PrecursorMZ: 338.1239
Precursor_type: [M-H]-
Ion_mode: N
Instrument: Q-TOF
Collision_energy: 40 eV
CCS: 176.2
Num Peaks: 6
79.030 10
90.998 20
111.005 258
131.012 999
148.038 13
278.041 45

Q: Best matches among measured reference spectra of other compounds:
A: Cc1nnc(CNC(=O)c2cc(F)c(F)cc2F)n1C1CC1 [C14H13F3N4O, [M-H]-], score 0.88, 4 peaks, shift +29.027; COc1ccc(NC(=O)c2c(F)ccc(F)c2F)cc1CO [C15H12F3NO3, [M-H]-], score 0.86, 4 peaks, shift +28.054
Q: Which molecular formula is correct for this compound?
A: C15H16F3N5O
Q: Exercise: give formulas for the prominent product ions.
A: 131.012 C6H2F3-; 111.005 C6HF2-
Q: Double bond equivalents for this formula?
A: 9
Q: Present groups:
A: urea; benzene ring; pyrimidine; aryl fluoride
Q: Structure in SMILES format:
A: c1(CN(C)C(=O)Nc2cncnc2N(C)C)cc(F)c(F)c(F)c1
